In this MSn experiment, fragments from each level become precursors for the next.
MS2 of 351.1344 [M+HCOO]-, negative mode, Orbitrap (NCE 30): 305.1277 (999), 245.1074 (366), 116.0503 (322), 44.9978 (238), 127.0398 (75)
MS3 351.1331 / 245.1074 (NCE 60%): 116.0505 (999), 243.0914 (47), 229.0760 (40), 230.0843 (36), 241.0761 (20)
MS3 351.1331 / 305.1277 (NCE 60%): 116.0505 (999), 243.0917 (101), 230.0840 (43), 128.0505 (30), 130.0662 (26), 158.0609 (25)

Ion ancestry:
C20H19N2O4-, minus C3H6O4 gives C17H13N2-
C20H19N2O4-, minus CH2O2 gives C19H17N2O2-
Formula: C19H18N2O2
Class: Organoheterocyclic compounds > Indoles and derivatives > Indoles
Smiles: OCC(O)C(c1c[nH]c2ccccc12)c1c[nH]c2ccccc12
Name: Fusarindole B
